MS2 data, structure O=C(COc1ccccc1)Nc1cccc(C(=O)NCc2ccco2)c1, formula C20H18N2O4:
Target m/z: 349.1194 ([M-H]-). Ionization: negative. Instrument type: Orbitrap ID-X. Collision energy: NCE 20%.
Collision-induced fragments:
Peak,m/z,Height,annotation
1,93.0340,6,C6H5O-
2,216.0655,15,
3,255.0765,3,C14H11N2O3-
4,256.0605,18,C14H10NO4-
5,291.1128,100,
6,349.1183,50,C20H17N2O4-
